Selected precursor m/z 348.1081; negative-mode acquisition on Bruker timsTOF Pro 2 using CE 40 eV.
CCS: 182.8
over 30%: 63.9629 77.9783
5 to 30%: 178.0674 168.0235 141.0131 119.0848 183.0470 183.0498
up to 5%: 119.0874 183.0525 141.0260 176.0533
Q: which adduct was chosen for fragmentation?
[M-H]-
Suggest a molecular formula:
C18H20FNO3S
Give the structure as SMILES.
c1cc(CNC(=O)CS(=O)(=O)Cc2cccc(C)c2)cc(F)c1C
